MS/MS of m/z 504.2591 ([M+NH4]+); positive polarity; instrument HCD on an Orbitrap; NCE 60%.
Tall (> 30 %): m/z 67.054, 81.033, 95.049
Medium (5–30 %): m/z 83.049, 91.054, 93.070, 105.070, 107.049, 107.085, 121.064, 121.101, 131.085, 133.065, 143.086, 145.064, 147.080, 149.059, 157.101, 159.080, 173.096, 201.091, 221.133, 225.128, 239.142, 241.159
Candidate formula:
C27H34O8
Label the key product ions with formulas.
173.096 C12H13O+; 95.049 C6H7O+; 83.049 C5H7O+; 81.033 C5H5O+; 67.054 C5H7+
Chemotaxonomic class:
Lipids and lipid-like molecules > Prenol lipids > Triterpenoids
Which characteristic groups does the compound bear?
ester; lactone; ketone; alcohol; methoxy; furan
What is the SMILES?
C12(C)CCC3C(=C)C1(CC(=O)OC2c1ccoc1)OC1CC(=O)C(C)(C)C(C(O)C(=O)OC)C13C
Identify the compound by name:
Methyl 6-hydroxyangolensate
Source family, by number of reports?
Meliaceae
